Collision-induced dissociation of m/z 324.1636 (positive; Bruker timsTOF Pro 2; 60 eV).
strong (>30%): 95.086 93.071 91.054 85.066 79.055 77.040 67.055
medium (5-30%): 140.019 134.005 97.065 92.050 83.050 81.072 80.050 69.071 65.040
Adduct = [M+H]+
Precursor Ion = C17H26NO3S+
Formula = C17H25NO3S
Rdbe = 6
Groups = aniline nitrogen, benzene ring
Smiles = CCS(=O)(=O)c1ccccc1NC(C1CC1)C1CCCCO1
